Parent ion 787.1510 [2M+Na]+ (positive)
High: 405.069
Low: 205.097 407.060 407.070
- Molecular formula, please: C17H16F2N2O4S
- Which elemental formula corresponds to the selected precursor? C34H32F4N4NaO8S2+
- Detected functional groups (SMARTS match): lactam; methoxy; aniline nitrogen; sulfonamide; benzene ring; aryl fluoride
- Molecular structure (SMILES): S(=O)(=O)(Nc1ccc2c(c1)CCC(=O)N2COC)c1ccc(F)cc1F
- Instrument: Bruker timsTOF Pro 2
- Collision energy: 40 eV
- CCS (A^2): 265.6
